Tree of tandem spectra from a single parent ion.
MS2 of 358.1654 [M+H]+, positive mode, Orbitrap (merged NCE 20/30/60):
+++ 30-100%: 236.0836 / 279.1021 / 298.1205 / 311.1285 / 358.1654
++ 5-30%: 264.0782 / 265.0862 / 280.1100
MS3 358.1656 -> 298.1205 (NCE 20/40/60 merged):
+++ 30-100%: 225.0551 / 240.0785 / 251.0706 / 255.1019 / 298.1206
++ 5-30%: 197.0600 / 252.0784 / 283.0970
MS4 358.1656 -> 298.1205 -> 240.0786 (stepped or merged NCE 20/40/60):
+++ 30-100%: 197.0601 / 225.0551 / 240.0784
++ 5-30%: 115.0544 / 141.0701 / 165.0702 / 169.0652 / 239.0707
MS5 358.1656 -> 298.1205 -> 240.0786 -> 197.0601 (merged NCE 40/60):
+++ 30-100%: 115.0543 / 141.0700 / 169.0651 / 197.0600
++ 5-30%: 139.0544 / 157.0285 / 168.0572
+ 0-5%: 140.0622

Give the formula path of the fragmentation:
C20H24NO5+ -(C2H6NO)-> C18H18O4+ -(C3H6O)-> C15H12O3+ -(C2H3O)-> C13H9O2+
1. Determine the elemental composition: C20H23NO5
2. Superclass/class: Alkaloids and derivatives / Aporphines
3. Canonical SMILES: COc1cc2c(cc1O)CC1c3c(cc(OC)c(OC)c3-2)CC[N+]1(C)[O-]
4. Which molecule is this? Rogersine beta-N-oxide
